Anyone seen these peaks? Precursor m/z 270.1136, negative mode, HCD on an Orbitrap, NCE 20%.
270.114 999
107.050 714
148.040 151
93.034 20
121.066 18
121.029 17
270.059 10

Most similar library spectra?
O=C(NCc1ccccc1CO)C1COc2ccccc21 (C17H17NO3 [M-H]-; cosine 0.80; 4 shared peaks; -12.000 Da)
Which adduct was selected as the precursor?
[M-H]-
Identify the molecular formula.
C16H17NO3
MS2 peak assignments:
148.040 C8H6NO2-; 107.050 C7H7O-
Enter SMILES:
COc1cccc(CNC(=O)Cc2cccc(O)c2)c1
